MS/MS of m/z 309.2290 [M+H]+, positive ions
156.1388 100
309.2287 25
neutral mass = 308.2212
formula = C16H28N4O2
fragments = 156.1388 C9H18NO+
name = 1-(4-{[(3-ethoxypyrazin-2-yl)(methyl)amino]methyl}piperidin-1-yl)propan-2-ol
smiles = N(C)(CC1CCN(CC(C)O)CC1)c1nccnc1OCC
instrument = Bruker timsTOF Pro 2
collision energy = 20 eV
ccs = 176.7
